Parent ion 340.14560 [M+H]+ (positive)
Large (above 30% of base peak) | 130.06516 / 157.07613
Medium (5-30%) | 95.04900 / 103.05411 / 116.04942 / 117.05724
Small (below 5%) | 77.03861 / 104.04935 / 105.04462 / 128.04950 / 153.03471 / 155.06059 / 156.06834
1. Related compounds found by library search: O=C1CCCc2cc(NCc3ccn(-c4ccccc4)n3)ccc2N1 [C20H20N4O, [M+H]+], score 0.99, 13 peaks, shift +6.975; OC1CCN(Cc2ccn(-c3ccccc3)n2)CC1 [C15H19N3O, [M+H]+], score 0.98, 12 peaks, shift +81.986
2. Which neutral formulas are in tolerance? C19H18FN3O2 (+0.1 ppm), C14H19ClFN7 (+2.6 ppm), C16H19F2N3O3 (-3.3 ppm); 26 CHNOPSFCl formulas within 5 ppm
3. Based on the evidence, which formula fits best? C19H18FN3O2
4. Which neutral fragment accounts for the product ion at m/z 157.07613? C9H10FNO2
5. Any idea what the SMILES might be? COc1cccc(C(=O)N(C)Cc2ccn(-c3ccccc3)n2)c1F
6. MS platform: Orbitrap ID-X
7. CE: NCE 60%
